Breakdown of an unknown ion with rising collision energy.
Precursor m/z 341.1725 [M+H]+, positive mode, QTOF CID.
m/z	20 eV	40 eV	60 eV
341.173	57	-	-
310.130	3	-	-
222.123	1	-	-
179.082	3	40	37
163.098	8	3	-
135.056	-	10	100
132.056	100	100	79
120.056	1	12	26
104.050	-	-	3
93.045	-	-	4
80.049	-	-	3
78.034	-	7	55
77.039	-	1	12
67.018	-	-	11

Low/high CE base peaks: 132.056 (C7H6N3+) / 135.056 (C7H7N2O+).
formula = C17H20N6O2
smiles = CC1Cc2c(C(=O)N(C)Cc3nnc4ccccn34)n[nH]c2C(C)O1
